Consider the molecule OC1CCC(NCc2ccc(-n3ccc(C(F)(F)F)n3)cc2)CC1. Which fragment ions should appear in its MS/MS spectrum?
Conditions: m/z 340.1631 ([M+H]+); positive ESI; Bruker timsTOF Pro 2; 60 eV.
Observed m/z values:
89.0397 18; 90.0474 18; 103.0551 13; 109.0454 8; 116.0507 8; 128.0501 8; 128.0629 37; 130.0656 17 <C9H8N+>
151.0360 12; 155.0612 29; 158.0404 8; 177.0515 29; 178.0475 34; 182.0341 16; 205.0577 15 <C11H7F2N2+>; 225.0642 100 <C11H8F3N2+>
CCS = 190.6
